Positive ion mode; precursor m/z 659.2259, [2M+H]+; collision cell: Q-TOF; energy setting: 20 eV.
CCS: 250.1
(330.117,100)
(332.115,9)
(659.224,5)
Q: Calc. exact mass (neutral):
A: 329.1086
Q: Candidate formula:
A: C18H19NO3S
